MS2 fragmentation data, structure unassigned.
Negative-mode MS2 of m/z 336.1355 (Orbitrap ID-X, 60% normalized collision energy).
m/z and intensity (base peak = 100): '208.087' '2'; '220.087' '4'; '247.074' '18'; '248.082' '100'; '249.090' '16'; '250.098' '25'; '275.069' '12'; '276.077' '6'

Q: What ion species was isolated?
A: [M-H]-
Q: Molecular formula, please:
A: C19H19N3O3
Q: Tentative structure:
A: Cc1ccc2c(Nc3ccc(O)cc3)c(C(=O)OC(C)C)cnc2n1
Q: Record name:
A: PROPAN-2-YL 4-[(4-HYDROXYPHENYL)AMINO]-7-METHYL-1,8-NAPHTHYRIDINE-3-CARBOXYLATE
